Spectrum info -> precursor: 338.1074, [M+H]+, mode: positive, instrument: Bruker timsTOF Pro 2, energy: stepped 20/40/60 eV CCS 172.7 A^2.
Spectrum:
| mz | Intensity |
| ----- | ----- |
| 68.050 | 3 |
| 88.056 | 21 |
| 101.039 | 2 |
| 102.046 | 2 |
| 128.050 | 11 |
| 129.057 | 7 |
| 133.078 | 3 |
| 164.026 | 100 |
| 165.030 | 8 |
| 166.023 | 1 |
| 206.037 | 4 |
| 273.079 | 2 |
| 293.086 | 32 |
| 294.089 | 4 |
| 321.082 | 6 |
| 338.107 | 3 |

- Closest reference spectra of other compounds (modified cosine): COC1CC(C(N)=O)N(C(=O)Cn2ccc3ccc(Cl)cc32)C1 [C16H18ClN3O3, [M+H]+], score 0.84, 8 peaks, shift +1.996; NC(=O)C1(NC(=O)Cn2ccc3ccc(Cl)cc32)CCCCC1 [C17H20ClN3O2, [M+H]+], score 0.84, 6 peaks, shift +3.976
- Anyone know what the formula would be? C16H17ClFN3O2
- What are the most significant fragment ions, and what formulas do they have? 293.086 C15H15ClFN2O+; 164.026 C9H7ClN+; 129.057 C9H7N+; 128.050 C9H6N+; 88.056 C4H7FN+
- In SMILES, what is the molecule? NC(=O)C1CC(F)CN1C(=O)CCn1ccc2cc(Cl)ccc21
- Compound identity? (2S,4R)-1-[3-(5-chloro-1H-indol-1-yl)propanoyl]-4-fluoropyrrolidine-2-carboxamide
